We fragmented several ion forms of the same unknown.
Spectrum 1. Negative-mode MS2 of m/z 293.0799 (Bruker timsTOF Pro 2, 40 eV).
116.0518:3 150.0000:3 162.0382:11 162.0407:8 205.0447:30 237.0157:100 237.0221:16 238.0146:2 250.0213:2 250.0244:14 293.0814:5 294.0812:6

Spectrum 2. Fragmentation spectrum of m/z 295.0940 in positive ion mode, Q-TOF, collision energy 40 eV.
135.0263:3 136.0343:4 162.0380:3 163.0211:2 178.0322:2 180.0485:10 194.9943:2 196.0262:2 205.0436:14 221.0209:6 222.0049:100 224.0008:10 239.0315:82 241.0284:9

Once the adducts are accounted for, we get 294.0872 from 293.0799 as [M-H]-; 294.0867 from 295.0940 as [M+H]+.
Q: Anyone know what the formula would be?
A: C14H18N2OS2
Q: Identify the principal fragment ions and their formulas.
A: from the [M+H]+ precursor, 239.0315 C10H11N2OS2+; 222.0049 C10H8NOS2+; 221.0209 C10H9N2S2+; 205.0436 C10H9N2OS+
Q: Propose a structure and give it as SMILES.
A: CC(C)CSc1nc2sc3c(c2c(=O)[nH]1)CCCC3
